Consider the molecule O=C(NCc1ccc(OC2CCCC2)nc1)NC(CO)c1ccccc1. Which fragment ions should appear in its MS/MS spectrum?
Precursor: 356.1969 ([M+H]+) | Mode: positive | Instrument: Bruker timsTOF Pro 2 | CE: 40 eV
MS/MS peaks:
{168.0773;21 [C7H10N3O2+]  151.0509;49 [C7H7N2O2+]  121.0651;94 [C8H9O+]  120.0810;29 [C8H10N+]  108.0448;100 [C6H6NO+]  103.0543;66 [C8H7+]  96.0447;84 [C5H6NO+]  93.0693;5 [C7H9+]  80.0494;4 [C5H6N+]  79.0543;12 [C6H7+]  78.0338;6 [C5H4N+]  77.0387;4 [C6H5+]}
CCS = 193.4
